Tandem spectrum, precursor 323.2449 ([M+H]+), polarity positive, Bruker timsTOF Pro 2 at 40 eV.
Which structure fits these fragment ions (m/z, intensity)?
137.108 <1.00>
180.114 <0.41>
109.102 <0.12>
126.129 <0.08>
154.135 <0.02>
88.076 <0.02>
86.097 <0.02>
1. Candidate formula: C17H30N4O2
2. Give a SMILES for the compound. Cc1nn(C)c(C)c1CCNC(=O)NC1CC(C)(C)OC1(C)C
3. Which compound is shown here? 1-(2,2,5,5-tetramethyloxolan-3-yl)-3-[2-(1,3,5-trimethyl-1H-pyrazol-4-yl)ethyl]urea
